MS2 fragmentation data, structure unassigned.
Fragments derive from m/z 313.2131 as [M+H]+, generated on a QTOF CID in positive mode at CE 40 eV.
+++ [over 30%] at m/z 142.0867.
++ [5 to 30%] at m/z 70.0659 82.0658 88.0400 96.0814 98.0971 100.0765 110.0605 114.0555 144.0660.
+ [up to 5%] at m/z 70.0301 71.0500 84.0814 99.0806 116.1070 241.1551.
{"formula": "C16H28N2O4", "name": "2-[(cyclopropylmethoxy)methyl]-4-(4-methoxypiperidine-1-carbonyl)morpholine", "smiles": "COC1CCN(C(=O)N2CCOC(COCC3CC3)C2)CC1"}
